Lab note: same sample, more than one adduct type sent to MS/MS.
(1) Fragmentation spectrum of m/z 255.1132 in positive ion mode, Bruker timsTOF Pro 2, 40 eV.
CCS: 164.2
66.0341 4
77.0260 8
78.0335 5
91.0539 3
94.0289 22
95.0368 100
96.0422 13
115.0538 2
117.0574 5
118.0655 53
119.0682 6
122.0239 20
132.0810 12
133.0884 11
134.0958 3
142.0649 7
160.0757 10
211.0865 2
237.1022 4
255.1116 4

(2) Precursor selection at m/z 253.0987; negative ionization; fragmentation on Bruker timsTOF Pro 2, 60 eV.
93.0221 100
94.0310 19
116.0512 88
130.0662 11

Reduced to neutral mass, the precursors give 254.1059 from 255.1132 as [M+H]+, 254.1060 from 253.0987 as [M-H]-.
formula: C15H14N2O2
fragments: from the [M+H]+ precursor, 132.0810 C9H10N+, 122.0239 C6H4NO2+, 118.0655 C8H8N+, 95.0368 C5H5NO+, 94.0289 C5H4NO+
smiles: CC1CN(C(=O)c2cc[nH]c(=O)c2)c2ccccc21
